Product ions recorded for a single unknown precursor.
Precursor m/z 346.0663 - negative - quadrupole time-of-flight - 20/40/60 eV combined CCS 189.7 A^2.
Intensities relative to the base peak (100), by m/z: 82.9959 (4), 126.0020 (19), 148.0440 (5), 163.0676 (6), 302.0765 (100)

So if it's [M-H]-, the molecule itself is 346.0663 + 1.0073 = 347.0736 Da.
How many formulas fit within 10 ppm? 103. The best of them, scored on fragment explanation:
C14H16F2NO5P +0.5 ppm, 100%
C16H14FN3O3S -1.2 ppm, 100%
C13H12F3N3O5 +1.9 ppm, 100%
Coverage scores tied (C16H14FN3O3S, C13H12F3N3O5); formula set to C16H14FN3O3S (-1.2 ppm, RDBE 11).
Identify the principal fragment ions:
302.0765 C15H13FN3OS-, loss of carbon dioxide (CO2)
163.0676 C9H8FN2-, loss of C7H5NO3S
126.0020 C5H4NOS-, loss of C11H9FN2O2
82.9959 C4H3S-, loss of C12H10FN3O3
Fragment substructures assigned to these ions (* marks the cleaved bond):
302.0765 *c1ccc(C(=O)NCCc2nc3c(F)cccc3n2C)s1
163.0676 *Cc1nc2c(F)cccc2n1C
126.0020 *NC(=O)c1ccc(*)s1
82.9959 *c1ccc(*)s1
Compound: 5-{[2-(4-fluoro-1-methyl-1H-1,3-benzodiazol-2-yl)ethyl]carbamoyl}thiophene-2-carboxylic acid. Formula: C16H14FN3O3S. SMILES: Cn1c(CCNC(=O)c2ccc(C(=O)O)s2)nc2c(F)cccc21.
